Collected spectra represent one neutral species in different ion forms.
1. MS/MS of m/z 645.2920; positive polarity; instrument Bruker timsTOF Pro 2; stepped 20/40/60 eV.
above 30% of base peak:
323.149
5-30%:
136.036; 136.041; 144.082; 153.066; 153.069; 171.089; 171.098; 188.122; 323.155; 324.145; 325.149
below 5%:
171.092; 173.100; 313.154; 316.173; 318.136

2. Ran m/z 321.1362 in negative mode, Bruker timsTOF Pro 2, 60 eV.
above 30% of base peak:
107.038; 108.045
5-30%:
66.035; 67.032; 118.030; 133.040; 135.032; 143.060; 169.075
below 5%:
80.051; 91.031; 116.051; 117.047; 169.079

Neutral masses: 322.1424 from 645.2920 as [2M+H]+, 322.1435 from 321.1362 as [M-H]-.
Q: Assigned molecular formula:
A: C18H18N4O2
Q: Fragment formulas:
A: from the [M-H]- precursor, 133.040 C7H5N2O-; 118.030 C7H4NO-; 108.045 C6H6NO-; 67.032 C3H3N2-; 66.035 C4H4N-
Q: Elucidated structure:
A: Cc1ccc(C(=O)NC(C)c2cccc(-n3ccnc3)c2)c(=O)[nH]1
Q: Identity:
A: N-{1-[3-(1H-imidazol-1-yl)phenyl]ethyl}-6-methyl-2-oxo-1,2-dihydropyridine-3-carboxamide
